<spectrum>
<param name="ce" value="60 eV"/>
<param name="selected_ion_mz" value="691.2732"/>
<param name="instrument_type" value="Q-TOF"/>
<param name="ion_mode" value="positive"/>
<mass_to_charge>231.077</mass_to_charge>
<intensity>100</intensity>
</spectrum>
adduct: [2M+H]+
formula: C17H19N3O5
precursor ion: C34H39N6O10+
smiles: CCc1nc(COc2ccc(C(=O)N3CCCC3C(=O)O)cc2)no1
